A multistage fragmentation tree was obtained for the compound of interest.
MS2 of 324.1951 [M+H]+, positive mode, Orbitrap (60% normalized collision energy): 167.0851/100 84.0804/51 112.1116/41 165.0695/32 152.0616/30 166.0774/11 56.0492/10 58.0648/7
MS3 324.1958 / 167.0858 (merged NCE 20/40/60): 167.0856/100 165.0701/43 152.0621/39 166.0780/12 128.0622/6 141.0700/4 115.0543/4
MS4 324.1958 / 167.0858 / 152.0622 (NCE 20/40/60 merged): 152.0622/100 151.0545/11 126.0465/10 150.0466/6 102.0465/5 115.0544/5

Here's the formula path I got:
C21H26NO2+, minus C8H15NO2 gives C13H11+, minus CH3 gives C12H8+
Which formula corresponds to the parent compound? C21H25NO2. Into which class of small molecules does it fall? Benzene and substituted derivatives / Diphenylmethanes. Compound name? piperidolate. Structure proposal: CCN1CCCC(OC(=O)C(c2ccccc2)c2ccccc2)C1.
